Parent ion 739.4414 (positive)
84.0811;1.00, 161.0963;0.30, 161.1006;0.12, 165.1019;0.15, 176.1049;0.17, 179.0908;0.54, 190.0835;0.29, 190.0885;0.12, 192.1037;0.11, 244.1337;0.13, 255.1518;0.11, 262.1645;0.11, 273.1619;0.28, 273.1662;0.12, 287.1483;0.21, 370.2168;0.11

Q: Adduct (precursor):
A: [2M+H]+
Q: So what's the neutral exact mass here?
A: 369.2165
Q: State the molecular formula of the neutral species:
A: C20H27N5O2
Q: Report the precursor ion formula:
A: C40H55N10O4+
Q: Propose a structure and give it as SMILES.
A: COc1ccccc1C1CCCN1C(=O)c1nnn(C2CCNCC2)c1C
Q: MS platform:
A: Bruker timsTOF Pro 2
Q: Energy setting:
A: 60 eV
Q: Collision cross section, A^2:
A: 274.8
